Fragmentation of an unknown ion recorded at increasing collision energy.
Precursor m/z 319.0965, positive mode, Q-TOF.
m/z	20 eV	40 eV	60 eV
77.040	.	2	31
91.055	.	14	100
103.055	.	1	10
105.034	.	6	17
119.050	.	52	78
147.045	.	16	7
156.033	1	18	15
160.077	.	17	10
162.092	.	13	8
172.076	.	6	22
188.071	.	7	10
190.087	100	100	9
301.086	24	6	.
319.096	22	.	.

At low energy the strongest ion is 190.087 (C11H12NO2+), but at high energy 91.055 (C7H7+) outgrows it.
- What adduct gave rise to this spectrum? [M+H]+
- Which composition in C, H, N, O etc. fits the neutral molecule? C15H15ClN4O2
- Predicted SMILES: O=C1COc2ccccc2CN1CCNc1ncc(Cl)cn1
